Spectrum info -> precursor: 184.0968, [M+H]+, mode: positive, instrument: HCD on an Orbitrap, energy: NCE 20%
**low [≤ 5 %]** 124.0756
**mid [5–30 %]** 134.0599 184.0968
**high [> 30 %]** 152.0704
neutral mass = 183.0895
precursor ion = C9H14NO3+
fragments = 152.0704 C8H10NO2+, 134.0599 C8H8NO+
neutral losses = CH4O (methanol) to 152.0704
formula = C9H13NO3
rdbe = 4
class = Organoheterocyclic compounds > Pyridines and derivatives
np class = Alkaloids / Nicotinic acid alkaloids
groups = alcohol; methoxy; pyridine
smiles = COCc1c(CO)cnc(C)c1O
name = Ginkgotoxin
reported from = Ginkgo biloba
